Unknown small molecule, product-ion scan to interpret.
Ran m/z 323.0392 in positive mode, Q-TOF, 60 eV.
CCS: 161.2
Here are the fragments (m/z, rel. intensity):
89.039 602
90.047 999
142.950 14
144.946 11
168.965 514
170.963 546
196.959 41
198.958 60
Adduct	[M+H]+
Precursor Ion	C14H16BrN2O2+
Formula	C14H15BrN2O2
Smiles	c1ccc(C(=O)N(C)c2c(C)noc2C)c(C)c1Br
Name	3-bromo-N-(3,5-dimethyl-1,2-oxazol-4-yl)-N,2-dimethylbenzamide
